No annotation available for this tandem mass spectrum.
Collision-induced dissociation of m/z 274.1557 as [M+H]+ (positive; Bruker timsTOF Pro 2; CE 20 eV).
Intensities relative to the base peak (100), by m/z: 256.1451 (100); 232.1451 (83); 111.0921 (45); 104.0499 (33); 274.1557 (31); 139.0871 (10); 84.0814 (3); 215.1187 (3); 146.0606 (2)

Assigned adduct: [M+H]+. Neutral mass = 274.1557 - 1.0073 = 273.1484 Da.
Mass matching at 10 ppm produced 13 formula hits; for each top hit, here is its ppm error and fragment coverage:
C7H21ClFN7O +1.5 ppm, 37%
C15H19N3O2 +2.6 ppm, 100%
C8H16FN9O +8.2 ppm, 64%
Fragments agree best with C15H19N3O2, which has 8 rings plus double bonds and a +2.6 ppm error.
Product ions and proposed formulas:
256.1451 C15H18N3O+, loss of water (H2O)
232.1451 C13H18N3O+, loss of ketene (C2H2O)
215.1187 C13H15N2O+, loss of C2H5NO
139.0871 C7H11N2O+, loss of C8H9NO
111.0921 C6H11N2+, loss of C9H9NO2
Observed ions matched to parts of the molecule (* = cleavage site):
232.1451 *Nc1c(C(C)C)n(C)n(-c2ccccc2)c1=O
215.1187 *c1c(C(C)C)n(C)n(-c2ccccc2)c1=O
139.0871 *c1c(C(C)C)n(C)n(*)c1=O
Formula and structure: C15H19N3O2; O=C(C)Nc1c(C(C)C)n(C)n(-c2ccccc2)c1=O
